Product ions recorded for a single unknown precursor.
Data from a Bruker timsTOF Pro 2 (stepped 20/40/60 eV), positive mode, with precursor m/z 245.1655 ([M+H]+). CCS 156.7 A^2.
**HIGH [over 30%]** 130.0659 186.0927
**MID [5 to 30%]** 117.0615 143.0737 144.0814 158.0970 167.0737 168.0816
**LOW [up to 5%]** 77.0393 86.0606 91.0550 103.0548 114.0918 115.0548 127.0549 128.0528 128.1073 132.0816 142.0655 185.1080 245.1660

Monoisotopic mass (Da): 244.1576
Assign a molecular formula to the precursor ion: C15H21N2O+
Which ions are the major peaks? 186.0927 C12H12NO+, 168.0816 C12H10N+, 144.0814 C10H10N+, 143.0737 C10H9N+, 130.0659 C9H8N+
The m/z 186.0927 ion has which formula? C12H12NO+
Which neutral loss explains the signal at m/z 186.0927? C3H9N
Are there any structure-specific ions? 130.0659 = indolylmethyl (quinolinium), 77.0393 = phenyl
Formula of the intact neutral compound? C15H20N2O
IHD? 7
What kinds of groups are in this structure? amide; benzene ring; indole
Candidate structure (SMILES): CC(C)NC(=O)CCCc1c[nH]c2ccccc12
Known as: 4-(1H-indol-3-yl)-N-(propan-2-yl)butanamide
